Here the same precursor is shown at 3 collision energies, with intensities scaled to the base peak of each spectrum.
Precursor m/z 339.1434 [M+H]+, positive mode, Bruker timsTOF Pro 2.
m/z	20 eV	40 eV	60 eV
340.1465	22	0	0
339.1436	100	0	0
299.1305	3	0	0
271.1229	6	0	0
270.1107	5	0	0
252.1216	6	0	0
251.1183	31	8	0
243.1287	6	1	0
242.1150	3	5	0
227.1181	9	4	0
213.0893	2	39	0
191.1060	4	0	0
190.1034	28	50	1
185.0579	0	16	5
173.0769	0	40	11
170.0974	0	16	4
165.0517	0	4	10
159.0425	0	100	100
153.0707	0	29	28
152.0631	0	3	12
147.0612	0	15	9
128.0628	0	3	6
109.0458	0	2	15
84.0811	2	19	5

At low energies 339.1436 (C16H18F3N4O+) dominates the spectrum; 159.0425 (C8H6F3+) does so at high energies.
Q: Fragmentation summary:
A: 213.0893 C12H12F3+, 185.0579 C10H8F3+, 159.0425 C8H6F3+, 84.0811 C5H10N+
Q: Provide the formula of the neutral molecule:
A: C16H17F3N4O
Q: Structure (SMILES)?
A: O=C(Cn1ccnn1)NC1CCCC1c1ccccc1C(F)(F)F
